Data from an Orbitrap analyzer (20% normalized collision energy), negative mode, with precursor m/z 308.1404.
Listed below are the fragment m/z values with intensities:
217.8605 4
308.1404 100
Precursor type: [M-H]-
Identify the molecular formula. C18H19N3O2
